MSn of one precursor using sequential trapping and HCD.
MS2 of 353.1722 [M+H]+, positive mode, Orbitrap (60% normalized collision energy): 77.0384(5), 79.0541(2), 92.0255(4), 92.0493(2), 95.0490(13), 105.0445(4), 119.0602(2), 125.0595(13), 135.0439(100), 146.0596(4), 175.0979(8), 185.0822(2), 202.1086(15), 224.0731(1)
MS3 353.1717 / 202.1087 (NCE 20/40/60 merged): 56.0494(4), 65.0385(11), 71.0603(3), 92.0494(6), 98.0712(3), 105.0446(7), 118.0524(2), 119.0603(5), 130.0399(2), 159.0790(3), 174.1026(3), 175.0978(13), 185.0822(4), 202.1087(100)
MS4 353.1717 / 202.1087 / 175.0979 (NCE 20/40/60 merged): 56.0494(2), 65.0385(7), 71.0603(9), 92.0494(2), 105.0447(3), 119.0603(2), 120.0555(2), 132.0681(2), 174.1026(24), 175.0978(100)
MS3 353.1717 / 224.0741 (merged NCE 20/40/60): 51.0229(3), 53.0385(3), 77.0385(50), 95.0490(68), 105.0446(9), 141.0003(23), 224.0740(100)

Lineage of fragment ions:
C18H21N6O2+, minus C8H9NO2 gives C10H12N5+, minus CHN gives C9H11N4+
1. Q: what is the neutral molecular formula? C18H20N6O2
2. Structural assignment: n1c(C2CN(C(=O)c3ccc(OC)cc3)Cc3cn[nH]c32)n[nH]c1CC
